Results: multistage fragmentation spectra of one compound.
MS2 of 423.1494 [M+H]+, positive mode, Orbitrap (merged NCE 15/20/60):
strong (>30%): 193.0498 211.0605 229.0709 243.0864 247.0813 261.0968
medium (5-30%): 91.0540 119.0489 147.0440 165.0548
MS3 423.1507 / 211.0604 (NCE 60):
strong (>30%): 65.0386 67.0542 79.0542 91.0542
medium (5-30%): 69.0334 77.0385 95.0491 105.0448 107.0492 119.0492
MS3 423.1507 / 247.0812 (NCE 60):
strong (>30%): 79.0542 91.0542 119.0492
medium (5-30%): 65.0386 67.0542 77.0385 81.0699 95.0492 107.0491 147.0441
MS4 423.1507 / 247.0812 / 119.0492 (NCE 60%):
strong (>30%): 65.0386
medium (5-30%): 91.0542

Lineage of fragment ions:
C17H27O12+, minus C7H16O7 gives C10H11O5+
C17H27O12+, minus C7H12O5 gives C10H15O7+, minus C2H8O6 gives C8H7O+
FORMULA	C17H26O12
SMILES	COC(=O)C1=COC(OC2OC(CO)C(O)C(O)C2O)C2C(CO)C(O)C(O)C12
